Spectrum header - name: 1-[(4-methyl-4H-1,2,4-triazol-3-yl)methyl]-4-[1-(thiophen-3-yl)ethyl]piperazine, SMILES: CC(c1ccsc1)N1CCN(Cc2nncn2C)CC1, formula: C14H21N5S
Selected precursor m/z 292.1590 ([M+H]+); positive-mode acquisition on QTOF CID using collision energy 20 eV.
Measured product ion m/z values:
99.092 | 487
111.027 | 157
182.141 | 999
209.111 | 437
211.106 | 30
292.159 | 167
CCS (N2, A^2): 163.2
